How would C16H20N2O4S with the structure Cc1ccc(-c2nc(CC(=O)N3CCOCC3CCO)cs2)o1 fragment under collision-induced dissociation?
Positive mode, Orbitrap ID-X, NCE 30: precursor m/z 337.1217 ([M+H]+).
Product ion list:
58.065 9
71.049 3
86.060 27
114.091 65
132.102 40
178.032 97
206.027 57
224.038 4
291.080 27
319.111 100
337.119 4
